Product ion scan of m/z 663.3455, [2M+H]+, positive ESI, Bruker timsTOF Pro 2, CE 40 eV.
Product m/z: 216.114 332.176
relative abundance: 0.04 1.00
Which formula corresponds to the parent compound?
C21H21N3O
Key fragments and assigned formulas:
332.176 C21H22N3O+, 216.114 C12H14N3O+
Report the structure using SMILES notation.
O=C(Cc1c[nH]c2ncccc12)N(C1CC1)C1CCc2ccccc21
